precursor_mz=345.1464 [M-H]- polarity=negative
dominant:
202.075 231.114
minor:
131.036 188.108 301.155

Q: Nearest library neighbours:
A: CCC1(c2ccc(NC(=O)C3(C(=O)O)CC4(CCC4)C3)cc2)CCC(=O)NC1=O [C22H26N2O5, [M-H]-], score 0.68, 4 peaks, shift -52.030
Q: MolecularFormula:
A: C18H22N2O5
Q: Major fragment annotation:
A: 231.114 C13H15N2O2-, 202.075 C11H10N2O2-, 188.108 C12H14NO-
Q: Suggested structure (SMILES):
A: CCC1(c2ccc(NC(=O)C(C)(C)C(=O)O)cc2)CCC(=O)NC1=O
Q: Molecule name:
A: 2-{[4-(3-ethyl-2,6-dioxopiperidin-3-yl)phenyl]carbamoyl}-2,2-dimethylacetic acid
Q: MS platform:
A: Bruker timsTOF Pro 2
Q: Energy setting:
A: 20/40/60 eV combined
Q: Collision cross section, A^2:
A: 249.7
